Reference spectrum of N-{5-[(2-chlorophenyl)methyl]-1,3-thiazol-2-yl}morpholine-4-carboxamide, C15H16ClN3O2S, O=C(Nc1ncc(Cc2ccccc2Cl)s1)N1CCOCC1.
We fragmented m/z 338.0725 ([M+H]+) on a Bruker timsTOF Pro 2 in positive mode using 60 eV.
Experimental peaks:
large: 125.0157
medium: 70.0292 85.9699 88.0757 89.0389 147.0259 251.0039
Ion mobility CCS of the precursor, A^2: 179.9
